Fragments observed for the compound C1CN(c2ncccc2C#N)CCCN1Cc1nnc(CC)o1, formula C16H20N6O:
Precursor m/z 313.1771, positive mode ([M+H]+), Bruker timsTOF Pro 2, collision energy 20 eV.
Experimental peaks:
| m/z (Th) | Relative intensity |
| ---: | ---: |
| 146.0716 | 21 |
| 172.0872 | 86 |
| 215.1298 | 1000 |
| 313.1779 | 47 |
Collision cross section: 173.2
